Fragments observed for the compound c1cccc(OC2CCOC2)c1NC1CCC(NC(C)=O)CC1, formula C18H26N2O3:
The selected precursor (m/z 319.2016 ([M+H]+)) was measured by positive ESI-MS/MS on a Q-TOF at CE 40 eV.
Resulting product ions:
**INTENSE [>30%]** 81.070 [C6H9+]; 98.097 [C6H12N+]; 140.107 [C8H14NO+]; 162.092 [C10H12NO+]
**MODERATE [5-30%]** 71.049 [C4H7O+]; 79.054 [C6H7+]; 110.060 [C6H8NO+]; 120.045 [C7H6NO+]; 134.060 [C8H8NO+]; 145.065 [C10H9O+]; 180.102 [C10H14NO2+]
**FAINT [<5%]** 92.050 [C6H6N+]; 117.070 [C9H9+]; 122.060 [C7H8NO+]; 146.063; 190.123 [C12H16NO+]
